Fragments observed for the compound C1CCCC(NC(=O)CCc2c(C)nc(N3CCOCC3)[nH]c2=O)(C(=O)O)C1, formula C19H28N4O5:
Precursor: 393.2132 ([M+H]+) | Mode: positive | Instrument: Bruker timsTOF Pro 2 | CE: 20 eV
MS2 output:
98.098 (0.043)[C6H12N+] 208.108 (0.100)[C10H14N3O2+] 250.119 (1.000)[C12H16N3O3+] 347.209 (0.039)[C18H27N4O3+] 375.203 (0.053)[C19H27N4O4+] 393.214 (0.427)[C19H29N4O5+]
